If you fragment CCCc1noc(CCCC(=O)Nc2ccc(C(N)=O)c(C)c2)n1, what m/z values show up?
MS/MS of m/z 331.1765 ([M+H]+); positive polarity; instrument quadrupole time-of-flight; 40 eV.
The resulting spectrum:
mz,intensity,formula
134.061,100,C8H8NO+
85.077,60,C4H9N2+
139.051,51,C6H7N2O2+
111.056,39,C5H7N2O+
151.087,30,C8H11N2O+
86.061,23,C4H8NO+
106.065,19,C7H8N+
108.081,19,C7H10N+
CCS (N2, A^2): 186.7
